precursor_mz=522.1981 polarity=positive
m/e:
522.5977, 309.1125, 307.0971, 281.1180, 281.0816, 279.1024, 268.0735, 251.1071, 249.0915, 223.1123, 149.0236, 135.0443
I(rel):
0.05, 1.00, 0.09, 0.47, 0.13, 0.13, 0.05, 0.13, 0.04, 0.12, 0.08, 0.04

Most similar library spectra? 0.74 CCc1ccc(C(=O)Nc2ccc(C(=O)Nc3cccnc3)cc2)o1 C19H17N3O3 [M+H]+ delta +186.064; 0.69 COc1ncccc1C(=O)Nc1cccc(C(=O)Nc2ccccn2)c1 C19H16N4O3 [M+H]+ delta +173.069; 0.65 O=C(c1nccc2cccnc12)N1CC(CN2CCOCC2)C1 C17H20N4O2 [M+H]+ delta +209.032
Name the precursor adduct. [M+NH4]+
Anyone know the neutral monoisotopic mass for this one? 504.1632
Give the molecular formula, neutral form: C25H28O11
Q: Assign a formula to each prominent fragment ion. 309.1125 C19H17O4+, 281.1180 C18H17O3+, 281.0816 C17H13O4+, 279.1024 C18H15O3+, 251.1071 C17H15O2+
Pathway, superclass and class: Shikimates and Phenylpropanoids; Lignans
Inferred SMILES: COc1cc(C(O)CCOC2OC(CO)C(O)C(O)C2O)cc2cc(-c3ccc4c(c3)OCO4)oc12
Producer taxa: Styrax obassis
Instrument: Orbitrap ID-X
Which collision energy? NCE 20/45/60 merged
